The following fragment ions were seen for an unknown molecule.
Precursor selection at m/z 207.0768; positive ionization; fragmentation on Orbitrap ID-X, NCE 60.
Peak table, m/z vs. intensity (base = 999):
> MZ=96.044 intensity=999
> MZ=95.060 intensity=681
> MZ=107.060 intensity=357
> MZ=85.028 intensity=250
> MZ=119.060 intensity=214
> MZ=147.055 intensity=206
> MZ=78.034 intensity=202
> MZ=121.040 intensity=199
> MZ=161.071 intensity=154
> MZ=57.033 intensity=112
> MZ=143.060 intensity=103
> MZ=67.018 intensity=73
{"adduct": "[M+H]+", "formula": "C10H10N2O3", "rdbe": "7", "groups": "carboxylic acid", "smiles": "CC1(C(=O)O)CC(=O)N=C2C=CC=CN21"}
